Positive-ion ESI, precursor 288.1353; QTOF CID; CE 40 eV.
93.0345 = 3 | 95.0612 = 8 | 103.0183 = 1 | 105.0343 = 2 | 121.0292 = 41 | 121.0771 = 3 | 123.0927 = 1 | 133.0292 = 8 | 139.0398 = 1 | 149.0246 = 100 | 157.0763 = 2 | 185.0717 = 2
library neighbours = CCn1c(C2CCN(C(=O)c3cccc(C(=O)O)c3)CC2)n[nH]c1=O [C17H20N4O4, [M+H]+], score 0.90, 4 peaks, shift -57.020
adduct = [M+H]+
formula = C15H17N3O3
precursor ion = C15H18N3O3+
fragments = 149.0246 C8H5O3+; 133.0292 C8H5O2+; 121.0292 C7H5O2+; 95.0612 C5H7N2+
diagnostic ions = 105.0343 = benzoyl
groups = carboxylic acid; amide; benzene ring; pyrazole
smiles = Cn1cc(CCCNC(=O)c2cccc(C(=O)O)c2)cn1
